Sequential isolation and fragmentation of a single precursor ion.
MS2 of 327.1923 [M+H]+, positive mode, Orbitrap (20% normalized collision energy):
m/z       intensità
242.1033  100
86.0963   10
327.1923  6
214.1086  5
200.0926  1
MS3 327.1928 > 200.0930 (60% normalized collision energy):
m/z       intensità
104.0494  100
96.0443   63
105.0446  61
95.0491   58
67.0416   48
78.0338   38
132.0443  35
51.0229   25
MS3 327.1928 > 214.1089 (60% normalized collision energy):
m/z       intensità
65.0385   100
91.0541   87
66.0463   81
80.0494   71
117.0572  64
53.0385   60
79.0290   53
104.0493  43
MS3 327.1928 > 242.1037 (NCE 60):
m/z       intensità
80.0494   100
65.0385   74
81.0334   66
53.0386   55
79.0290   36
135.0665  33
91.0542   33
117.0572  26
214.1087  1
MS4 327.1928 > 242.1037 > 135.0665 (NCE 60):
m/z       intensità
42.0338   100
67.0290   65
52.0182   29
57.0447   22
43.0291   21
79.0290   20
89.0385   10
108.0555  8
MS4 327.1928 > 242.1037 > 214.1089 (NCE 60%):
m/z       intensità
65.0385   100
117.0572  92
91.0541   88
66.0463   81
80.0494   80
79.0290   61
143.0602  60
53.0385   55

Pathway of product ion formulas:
C17H23N6O+ -(C7H13NO)-> C10H10N5+
C17H23N6O+ -(C6H11NO)-> C11H12N5+
C17H23N6O+ -(C5H11N)-> C12H12N5O+ -(C6H5NO)-> C6H7N4+
C17H23N6O+ -(C5H11N)-> C12H12N5O+ -(CO)-> C11H12N5+
Q: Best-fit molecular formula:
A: C17H22N6O
Q: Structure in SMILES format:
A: Cc1nnc2ccc(NCC(c3ccco3)N3CCCCC3)nn12
